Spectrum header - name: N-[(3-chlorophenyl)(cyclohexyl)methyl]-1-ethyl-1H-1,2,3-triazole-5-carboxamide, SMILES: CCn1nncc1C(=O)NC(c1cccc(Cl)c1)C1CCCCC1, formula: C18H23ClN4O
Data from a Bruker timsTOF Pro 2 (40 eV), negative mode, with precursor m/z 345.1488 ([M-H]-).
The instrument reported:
+, below 5%: 212.1110 / 249.0895 [C12H14ClN4-] / 317.1222 | ++, 5-30%: 96.0575 [C4H6N3-] / 106.0659 [C7H8N-] / 111.0005 [C6H4Cl-] / 164.9965 | +++, above 30% of base peak: 68.0508 / 108.0818 [C7H10N-] / 262.0617 [C12H11ClN4O-]
